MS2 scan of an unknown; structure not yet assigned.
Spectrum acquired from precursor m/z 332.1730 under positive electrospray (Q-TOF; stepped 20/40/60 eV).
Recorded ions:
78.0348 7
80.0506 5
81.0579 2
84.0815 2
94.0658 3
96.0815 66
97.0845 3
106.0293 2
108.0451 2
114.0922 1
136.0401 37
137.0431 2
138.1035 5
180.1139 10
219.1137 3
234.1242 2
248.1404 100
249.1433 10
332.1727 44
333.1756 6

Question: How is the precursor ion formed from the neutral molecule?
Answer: [M+H]+
Question: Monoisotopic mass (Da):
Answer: 331.1644
Question: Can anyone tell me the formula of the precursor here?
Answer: C16H22N5O3+
Question: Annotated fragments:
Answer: 248.1404 C13H18N3O2+; 180.1139 C9H14N3O+; 138.1035 C7H12N3+; 136.0401 C7H6NO2+; 96.0815 C6H10N+; 80.0506 C5H6N+; 78.0348 C5H4N+
Question: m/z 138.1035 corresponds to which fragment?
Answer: C7H12N3+
Question: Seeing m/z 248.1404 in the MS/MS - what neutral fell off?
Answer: C3H4N2O
Question: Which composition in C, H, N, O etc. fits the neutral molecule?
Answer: C16H21N5O3
Question: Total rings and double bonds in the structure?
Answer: 9
Question: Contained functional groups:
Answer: amide, methoxy, tertiary amine, pyridine, piperidine
Question: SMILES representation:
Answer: COc1ncccc1C(=O)NC1CCCN(Cc2noc(C)n2)C1
